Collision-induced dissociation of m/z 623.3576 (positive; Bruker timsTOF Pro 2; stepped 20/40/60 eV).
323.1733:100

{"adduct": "[2M+Na]+", "formula": "C18H24N2O2", "fragments": "323.1733 C18H24N2NaO2+"}
